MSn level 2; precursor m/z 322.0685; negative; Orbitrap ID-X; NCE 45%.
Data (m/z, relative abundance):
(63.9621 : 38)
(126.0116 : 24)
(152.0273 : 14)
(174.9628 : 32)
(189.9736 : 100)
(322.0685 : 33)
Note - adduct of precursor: [M-H]-
Theoretical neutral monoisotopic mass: 323.0747
Fragment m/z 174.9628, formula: C6H4ClO2S-
The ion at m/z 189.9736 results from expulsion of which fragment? C10H12
Candidate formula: C16H18ClNO2S
Can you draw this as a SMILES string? CC(CCc1ccccc1)NS(=O)(=O)c1ccc(Cl)cc1
State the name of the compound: 4-chloro-N-(4-phenylbutan-2-yl)benzenesulfonamide
